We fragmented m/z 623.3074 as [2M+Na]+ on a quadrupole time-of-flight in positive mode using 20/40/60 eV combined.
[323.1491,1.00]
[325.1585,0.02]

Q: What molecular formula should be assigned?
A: C16H20N4O2
Q: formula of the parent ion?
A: C32H40N8NaO4+
